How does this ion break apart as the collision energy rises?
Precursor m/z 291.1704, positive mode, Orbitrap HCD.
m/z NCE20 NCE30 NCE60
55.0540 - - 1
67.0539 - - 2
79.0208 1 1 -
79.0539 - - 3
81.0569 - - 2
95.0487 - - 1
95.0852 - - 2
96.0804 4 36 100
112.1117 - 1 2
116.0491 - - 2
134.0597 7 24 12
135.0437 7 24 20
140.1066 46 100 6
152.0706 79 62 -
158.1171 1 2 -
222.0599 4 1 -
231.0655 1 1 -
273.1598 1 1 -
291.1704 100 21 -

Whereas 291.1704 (C16H23N2O3+) is the most intense fragment under gentle conditions, 96.0804 (C6H10N+) prevails under harsh ones.
{"adduct": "[M+H]+", "fragments": "152.0706 C8H10NO2+, 140.1066 C8H14NO+, 135.0437 C8H7O2+, 134.0597 C8H8NO+, 96.0804 C6H10N+", "formula": "C16H22N2O3", "smiles": "O=C(CCC1CCCNC1)NCc1ccccc1C(=O)O"}
